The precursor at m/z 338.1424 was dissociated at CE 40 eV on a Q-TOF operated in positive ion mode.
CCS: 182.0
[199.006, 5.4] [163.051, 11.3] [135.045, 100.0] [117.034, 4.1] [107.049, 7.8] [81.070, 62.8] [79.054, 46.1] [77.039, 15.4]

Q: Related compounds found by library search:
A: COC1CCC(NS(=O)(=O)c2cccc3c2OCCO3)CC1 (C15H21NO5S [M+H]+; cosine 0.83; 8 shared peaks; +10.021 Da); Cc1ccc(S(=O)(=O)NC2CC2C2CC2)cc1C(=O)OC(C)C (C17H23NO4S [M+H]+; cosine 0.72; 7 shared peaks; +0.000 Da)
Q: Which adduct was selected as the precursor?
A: [M+H]+
Q: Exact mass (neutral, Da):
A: 337.1348
Q: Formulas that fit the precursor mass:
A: C17H23NO4S (+1.0 ppm), C12H18F3N5O3 (-3.1 ppm), C14H22ClF2N3O2 (-5.2 ppm), C15H20FN5OS (-6.3 ppm); 49 CHNOPSFCl formulas within 10 ppm
Q: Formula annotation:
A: C17H23NO4S
Q: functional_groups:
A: ester, sulfonamide, benzene ring
Q: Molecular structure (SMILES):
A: Cc1ccc(S(=O)(=O)NCC2C=CCC2)cc1C(=O)OC(C)C
Q: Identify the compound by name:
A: propan-2-yl 5-{[(cyclopent-2-en-1-yl)methyl]sulfamoyl}-2-methylbenzoate
